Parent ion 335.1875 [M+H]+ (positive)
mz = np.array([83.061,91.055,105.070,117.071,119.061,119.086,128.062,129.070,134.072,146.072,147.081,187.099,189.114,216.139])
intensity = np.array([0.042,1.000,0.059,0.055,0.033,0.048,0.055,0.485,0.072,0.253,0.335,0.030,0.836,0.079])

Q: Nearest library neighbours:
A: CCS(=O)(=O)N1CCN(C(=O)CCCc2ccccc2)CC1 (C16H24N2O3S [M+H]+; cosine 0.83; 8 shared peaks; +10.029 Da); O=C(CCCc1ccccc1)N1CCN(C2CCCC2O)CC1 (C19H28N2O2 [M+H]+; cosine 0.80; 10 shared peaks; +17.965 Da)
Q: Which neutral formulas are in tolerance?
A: C9H25ClF2N8O (-1.7 ppm), C20H22N4O (+2.6 ppm), C12H26F4N4S (-3.6 ppm); 31 CHNOPSFCl formulas within 10 ppm
Q: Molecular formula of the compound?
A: C20H22N4O
Q: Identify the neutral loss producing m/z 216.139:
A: C6H5N3
Q: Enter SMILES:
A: N#Cc1ccc(N2CCN(C(=O)CCCc3ccccc3)CC2)cn1
Q: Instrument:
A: Bruker timsTOF Pro 2
Q: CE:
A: 40 eV
Q: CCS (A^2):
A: 173.5
